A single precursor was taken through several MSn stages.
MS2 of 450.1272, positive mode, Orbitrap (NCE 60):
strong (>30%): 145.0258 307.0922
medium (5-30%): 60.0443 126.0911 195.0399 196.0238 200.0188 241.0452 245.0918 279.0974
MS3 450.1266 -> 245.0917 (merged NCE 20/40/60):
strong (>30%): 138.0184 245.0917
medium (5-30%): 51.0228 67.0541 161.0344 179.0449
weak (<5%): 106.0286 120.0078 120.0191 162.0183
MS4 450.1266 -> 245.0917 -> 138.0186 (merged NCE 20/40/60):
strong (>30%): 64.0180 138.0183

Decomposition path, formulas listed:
C21H19F3N3O5+ -(C8H6F3NO2)-> C13H13N2O3+ -(C7H9N)-> C6H4NO3+
What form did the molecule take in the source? [M+H]+. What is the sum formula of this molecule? C21H18F3N3O5. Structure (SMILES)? O=C(NCc1c(F)cc(F)cc1F)c1cn2c(c(O)c1=O)C(=O)N1C3CCC(C3)OC1C2. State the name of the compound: Bictegravir.
